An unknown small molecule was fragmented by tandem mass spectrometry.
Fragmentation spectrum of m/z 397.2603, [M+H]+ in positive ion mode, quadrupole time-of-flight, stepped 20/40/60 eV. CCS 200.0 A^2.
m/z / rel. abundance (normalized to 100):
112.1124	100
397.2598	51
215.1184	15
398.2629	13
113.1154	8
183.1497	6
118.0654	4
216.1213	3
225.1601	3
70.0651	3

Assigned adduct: [M+H]+. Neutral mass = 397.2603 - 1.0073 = 396.2530 Da.
There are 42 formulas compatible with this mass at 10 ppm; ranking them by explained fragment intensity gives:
C23H32N4O2 +1.3 ppm, 85%
C16H29FN10O +5.1 ppm, 83%
C18H33ClN8 +3.4 ppm, 79%
C15H37ClN8S -5.1 ppm, 77%
Rather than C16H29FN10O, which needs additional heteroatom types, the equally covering C23H32N4O2 is selected (+1.3 ppm, RDBE 10).
Formulas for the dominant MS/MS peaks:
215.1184 C13H15N2O+, loss of C10H18N2O
183.1497 C10H19N2O+, loss of C13H14N2O
112.1124 C7H14N+, loss of C16H19N3O2
Structure: Cc1nn(-c2ccccc2)c(C)c1C1COCCN1C(=O)CN1CCC(C)(C)C1 (C23H32N4O2).
